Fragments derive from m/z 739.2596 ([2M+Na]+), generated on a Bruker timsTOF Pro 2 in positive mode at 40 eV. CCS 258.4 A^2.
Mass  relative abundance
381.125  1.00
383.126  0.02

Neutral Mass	358.1351
Formula	C19H22N2O3S
